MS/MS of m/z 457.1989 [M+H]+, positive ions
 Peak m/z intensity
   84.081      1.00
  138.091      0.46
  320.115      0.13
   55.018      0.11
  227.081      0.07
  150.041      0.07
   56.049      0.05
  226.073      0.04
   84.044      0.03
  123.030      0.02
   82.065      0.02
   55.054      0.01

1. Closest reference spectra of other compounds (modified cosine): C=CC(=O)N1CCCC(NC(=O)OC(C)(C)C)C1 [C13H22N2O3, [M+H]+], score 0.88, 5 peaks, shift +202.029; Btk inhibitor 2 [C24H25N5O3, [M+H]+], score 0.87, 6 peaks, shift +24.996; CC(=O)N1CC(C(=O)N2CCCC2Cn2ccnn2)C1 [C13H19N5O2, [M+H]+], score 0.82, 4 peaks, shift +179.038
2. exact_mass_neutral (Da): 456.1910
3. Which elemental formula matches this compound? C25H24N6O3
4. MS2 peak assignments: 320.115 C17H14N5O2+, 138.091 C8H12NO+, 84.081 C5H10N+
5. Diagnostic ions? 84.081 = tetrahydropyridinium (piperidine type)
6. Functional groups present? amide, benzene ring, piperidine, imidazole, pyrimidine
7. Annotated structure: C=CC(=O)N1CCCC(n2c(=O)n(-c3ccc(Oc4ccccc4)cc3)c3c(N)ncnc32)C1
8. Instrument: Orbitrap ID-X
9. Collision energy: 60% (normalized)
